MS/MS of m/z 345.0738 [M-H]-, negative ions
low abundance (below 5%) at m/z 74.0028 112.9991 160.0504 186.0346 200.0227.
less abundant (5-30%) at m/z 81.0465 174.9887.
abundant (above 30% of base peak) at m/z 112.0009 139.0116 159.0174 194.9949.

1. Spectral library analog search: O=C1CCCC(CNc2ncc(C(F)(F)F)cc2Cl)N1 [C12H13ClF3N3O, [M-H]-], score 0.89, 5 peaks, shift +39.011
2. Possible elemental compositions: C14H14ClF3N4O (+0.7 ppm), C17H13ClF2N4 (+4.0 ppm), C14H11FN6O4 (-4.3 ppm), C11H20FO9P (-5.3 ppm), C14H19ClF4OS (+8.5 ppm); 110 CHNOPSFCl formulas within 10 ppm
3. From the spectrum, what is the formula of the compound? C14H14ClF3N4O
4. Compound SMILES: Cn1nccc1C1OCCC1Nc1ncc(C(F)(F)F)cc1Cl
5. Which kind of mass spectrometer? Bruker timsTOF Pro 2
6. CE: 60 eV
7. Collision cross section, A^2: 172.3
